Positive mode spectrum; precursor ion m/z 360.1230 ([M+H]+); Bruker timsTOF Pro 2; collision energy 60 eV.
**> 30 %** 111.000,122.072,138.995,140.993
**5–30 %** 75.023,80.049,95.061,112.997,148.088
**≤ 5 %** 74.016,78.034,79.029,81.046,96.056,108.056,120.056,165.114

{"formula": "C17H18ClN5O2", "smiles": "O=C(NCC(=O)N1CCN(c2ncccn2)CC1)c1ccccc1Cl"}
